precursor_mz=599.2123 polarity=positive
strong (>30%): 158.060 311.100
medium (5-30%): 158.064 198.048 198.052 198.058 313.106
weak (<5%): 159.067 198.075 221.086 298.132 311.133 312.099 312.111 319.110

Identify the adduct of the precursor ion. [2M+Na]+. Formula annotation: C15H16N2O4. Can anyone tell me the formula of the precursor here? C30H32N4NaO8+. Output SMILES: C(=O)(c1cn(C)c2ccccc12)N1CCOCC1C(=O)O. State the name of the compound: 4-(1-methyl-1H-indole-3-carbonyl)morpholine-3-carboxylic acid. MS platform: Bruker timsTOF Pro 2. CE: 40 eV. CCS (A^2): 235.8.
